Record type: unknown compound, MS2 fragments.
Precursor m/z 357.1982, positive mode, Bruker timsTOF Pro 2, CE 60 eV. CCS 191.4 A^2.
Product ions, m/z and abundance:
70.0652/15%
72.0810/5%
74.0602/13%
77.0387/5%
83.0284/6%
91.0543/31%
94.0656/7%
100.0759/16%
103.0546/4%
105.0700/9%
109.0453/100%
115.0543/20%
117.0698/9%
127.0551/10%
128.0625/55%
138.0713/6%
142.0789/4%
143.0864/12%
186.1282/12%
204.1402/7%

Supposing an [M+H]+ ion, M works out to 357.1982 - 1.0073 = 356.1909 Da.
Candidates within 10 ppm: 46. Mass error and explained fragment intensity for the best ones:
C18H26F2N2O3 -0.6 ppm, 100%
C14H25FN8S +0.6 ppm, 100%
C21H25FN2O2 +2.6 ppm, 100%
C14H22F2N8O +6.9 ppm, 100%
While C21H25FN2O2 and C18H26F2N2O3 explain an equal share of the peaks, the assignment goes to C21H25FN2O2 (+2.6 ppm, RDBE 10).
Which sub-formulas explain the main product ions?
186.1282 C13H16N+, loss of C8H10FNO2
128.0625 C10H8+, loss of C11H18FN2O2
117.0698 C9H9+, loss of C12H17FN2O2
115.0543 C9H7+, loss of C12H19FN2O2
109.0453 C7H6F+, loss of C14H20N2O2; fluorobenzyl
100.0759 C5H10NO+, loss of C16H16FNO
91.0543 C7H7+, loss of C14H19FN2O2; benzyl/tropylium
74.0602 C3H8NO+, loss of C18H18FNO
70.0652 C4H8N+, loss of C17H18FNO2
Bond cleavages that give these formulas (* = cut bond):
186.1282 *CC1CN(C*)CCC1c1ccccc1
117.0698 *CCC(*)c1ccccc1
115.0543 *CCC(*)c1ccccc1
109.0453 *Cc1ccccc1F
What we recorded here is N-[(2-fluorophenyl)methyl]-2-[(3R,4R)-3-(hydroxymethyl)-4-phenylpiperidin-1-yl]acetamide, with formula C21H25FN2O2 and SMILES O=C(CN1CCC(c2ccccc2)C(CO)C1)NCc1ccccc1F.
